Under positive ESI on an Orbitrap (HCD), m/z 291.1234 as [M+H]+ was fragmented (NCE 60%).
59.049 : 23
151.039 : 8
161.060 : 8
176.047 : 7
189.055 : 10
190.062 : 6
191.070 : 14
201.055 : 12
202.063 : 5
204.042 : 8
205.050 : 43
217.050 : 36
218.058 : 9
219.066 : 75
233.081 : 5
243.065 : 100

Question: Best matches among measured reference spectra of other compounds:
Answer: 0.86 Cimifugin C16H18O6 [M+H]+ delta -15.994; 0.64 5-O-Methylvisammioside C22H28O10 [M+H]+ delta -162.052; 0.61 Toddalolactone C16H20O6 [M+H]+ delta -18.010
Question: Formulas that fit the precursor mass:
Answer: C12H14F4N4 (+2.3 ppm), C16H18O5 (+2.4 ppm), C14H20F2O2S (+3.2 ppm), C14H23FOS2 (-4.5 ppm); 16 CHNOPSFCl formulas within 5 ppm
Question: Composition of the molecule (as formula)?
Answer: C16H18O5
Question: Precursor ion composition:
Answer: C16H19O5+
Question: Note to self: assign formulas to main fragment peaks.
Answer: 243.065 C14H11O4+; 219.066 C12H11O4+; 205.050 C11H9O4+
Question: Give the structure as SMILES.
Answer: COc1c2c(cc3oc(C)cc(=O)c13)OC(C(C)(C)O)C2
Question: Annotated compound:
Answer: 5-O-Methylvisamminol
Question: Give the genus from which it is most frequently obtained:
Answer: Saposhnikovia
